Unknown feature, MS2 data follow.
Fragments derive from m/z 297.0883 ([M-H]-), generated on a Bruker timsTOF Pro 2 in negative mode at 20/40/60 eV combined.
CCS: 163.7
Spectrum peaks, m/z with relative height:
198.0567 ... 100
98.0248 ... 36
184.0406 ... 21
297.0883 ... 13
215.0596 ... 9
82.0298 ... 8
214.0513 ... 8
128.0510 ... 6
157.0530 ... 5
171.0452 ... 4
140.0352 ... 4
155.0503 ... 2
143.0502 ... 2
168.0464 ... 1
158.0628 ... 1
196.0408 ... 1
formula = C16H14N2O4
smiles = c12ccccc1c(O)ccc2NC(=O)COc1cc(C)on1
name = N-(4-hydroxynaphthalen-1-yl)-2-[(5-methyl-1,2-oxazol-3-yl)oxy]acetamide
